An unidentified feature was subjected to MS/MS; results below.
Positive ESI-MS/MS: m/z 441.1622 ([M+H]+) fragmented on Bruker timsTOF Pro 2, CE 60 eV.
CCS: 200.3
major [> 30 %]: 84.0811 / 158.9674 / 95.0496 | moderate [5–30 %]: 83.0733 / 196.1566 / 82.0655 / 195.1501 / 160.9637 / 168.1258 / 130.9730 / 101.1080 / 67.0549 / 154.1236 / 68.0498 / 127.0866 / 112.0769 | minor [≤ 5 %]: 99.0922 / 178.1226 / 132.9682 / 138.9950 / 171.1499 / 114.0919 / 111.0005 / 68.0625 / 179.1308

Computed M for [M+H]+: 441.1622 - 1.0073 = 440.1549
formula_candidates=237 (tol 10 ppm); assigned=C21H29ClN2O4S; error=+2.9 ppm; rdbe=8
Explaining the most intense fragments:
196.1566 C11H20N2O+, loss of C10H10ClO3S
195.1501 C11H19N2O+, loss of C10H11ClO3S
168.1258 C9H16N2O+, loss of C12H14ClO3S
158.9674 C6H4ClOS+, loss of C15H26N2O3
130.9730 C5H4ClS+, loss of C16H26N2O4
95.0496 C6H7O+, loss of C15H23ClN2O3S
84.0811 C5H10N+, loss of C16H20ClNO4S; tetrahydropyridinium (piperidine type)
83.0733 C5H9N+, loss of C16H21ClNO4S
82.0655 C5H8N+, loss of C16H22ClNO4S
Here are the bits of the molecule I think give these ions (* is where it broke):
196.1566 *N1CCC(NC(=O)C2(*)CCCC2)CC1
195.1501 *N1CCC(NC(=O)C2(*)CCCC2)CC1
168.1258 *NC1CCN(C(=O)C(C)C)CC1
95.0496 *C(=O)C1(*)CCCC1
The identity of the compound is c1cc(S(=O)(=O)C2(C(=O)NC3CCN(C(=O)C(C)C)CC3)CCCC2)ccc1Cl, formula C21H29ClN2O4S.
